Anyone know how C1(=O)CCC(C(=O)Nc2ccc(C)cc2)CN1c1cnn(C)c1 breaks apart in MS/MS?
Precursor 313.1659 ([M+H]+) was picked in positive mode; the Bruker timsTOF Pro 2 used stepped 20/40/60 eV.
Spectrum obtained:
106.065 | 0.05; 110.072 | 0.86; 120.081 | 0.04; 178.098 | 0.07; 204.102 | 0.15; 206.094 | 0.04; 313.167 | 1.00.
Ion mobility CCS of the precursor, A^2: 182.4
